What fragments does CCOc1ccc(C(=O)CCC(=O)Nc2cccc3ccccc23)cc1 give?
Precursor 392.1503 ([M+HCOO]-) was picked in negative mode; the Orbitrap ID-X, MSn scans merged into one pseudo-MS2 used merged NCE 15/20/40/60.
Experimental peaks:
346.1447  100
142.0657  82
164.0716  21
174.0323  21
